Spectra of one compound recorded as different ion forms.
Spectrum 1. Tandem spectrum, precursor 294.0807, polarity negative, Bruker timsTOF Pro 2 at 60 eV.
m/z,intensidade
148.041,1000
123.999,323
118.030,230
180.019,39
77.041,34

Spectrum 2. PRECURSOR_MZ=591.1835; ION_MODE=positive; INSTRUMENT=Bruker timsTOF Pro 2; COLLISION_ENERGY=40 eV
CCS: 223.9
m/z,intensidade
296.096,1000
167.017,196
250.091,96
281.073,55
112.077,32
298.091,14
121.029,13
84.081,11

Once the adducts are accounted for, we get 295.0880 from 294.0807 as [M-H]-, 295.0881 from 591.1835 as [2M+H]+.
{"formula": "C14H17NO4S", "fragments": "from the [2M+H]+ precursor, 296.096 C14H18NO4S+; 250.091 C13H16NO2S+; 167.017 C8H7O2S+; 112.077 C6H10NO+", "smiles": "CS(=O)c1ccc(C(=O)N2CCC(C)(C(=O)O)C2)cc1"}
